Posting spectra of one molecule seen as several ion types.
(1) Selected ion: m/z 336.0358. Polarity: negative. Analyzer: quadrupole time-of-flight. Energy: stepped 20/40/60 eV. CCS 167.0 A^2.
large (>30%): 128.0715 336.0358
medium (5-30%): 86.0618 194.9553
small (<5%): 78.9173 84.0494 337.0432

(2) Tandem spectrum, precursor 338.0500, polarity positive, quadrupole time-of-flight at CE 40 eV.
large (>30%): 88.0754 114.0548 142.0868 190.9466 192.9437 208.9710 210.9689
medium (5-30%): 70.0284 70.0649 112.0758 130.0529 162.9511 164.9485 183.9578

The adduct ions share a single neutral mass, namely 337.0431 from 336.0358 as [M-H]-, 337.0427 from 338.0500 as [M+H]+.
{"formula": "C14H16BrN3O2", "fragments": "from the [M-H]- precursor, 194.9553 C7H4BrN2-, 128.0715 C6H10NO2-, 86.0618 C4H8NO-", "smiles": "N#Cc1cc(Br)ccc1NCCC(=O)N1CCOCC1"}
